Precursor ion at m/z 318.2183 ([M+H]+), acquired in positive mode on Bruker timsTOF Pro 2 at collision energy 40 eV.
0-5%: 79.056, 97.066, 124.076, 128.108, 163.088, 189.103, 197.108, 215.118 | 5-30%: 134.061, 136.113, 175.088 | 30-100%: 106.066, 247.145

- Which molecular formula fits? C18H27N3O2
- Functional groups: amide; methoxy; tertiary amine; pyridine; pyrrolidine
- Please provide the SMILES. C1CCN(CC2CC(OC)CN2C(=O)c2cc(CC)ccn2)C1
